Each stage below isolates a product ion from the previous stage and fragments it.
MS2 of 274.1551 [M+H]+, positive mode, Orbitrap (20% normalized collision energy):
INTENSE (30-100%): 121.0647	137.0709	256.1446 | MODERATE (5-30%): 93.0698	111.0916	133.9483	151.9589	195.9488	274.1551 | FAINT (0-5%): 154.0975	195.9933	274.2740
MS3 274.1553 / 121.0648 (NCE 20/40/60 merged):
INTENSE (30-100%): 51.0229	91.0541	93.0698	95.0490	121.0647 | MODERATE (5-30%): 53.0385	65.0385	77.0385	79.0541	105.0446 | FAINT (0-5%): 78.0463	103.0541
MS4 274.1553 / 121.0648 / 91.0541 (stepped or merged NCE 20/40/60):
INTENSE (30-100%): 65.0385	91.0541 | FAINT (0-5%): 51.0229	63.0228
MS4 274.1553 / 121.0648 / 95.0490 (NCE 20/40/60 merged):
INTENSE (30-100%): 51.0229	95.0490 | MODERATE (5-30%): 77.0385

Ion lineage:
C15H20N3O2+, minus C7H11N3O gives C8H9O+, minus CH2O gives C7H7+
C15H20N3O2+, minus C7H11N3O gives C8H9O+, minus C2H2 gives C6H7O+
FORMULA	C15H19N3O2
SMILES	CCc1nn(C)cc1C(=O)NCc1ccc(CO)cc1
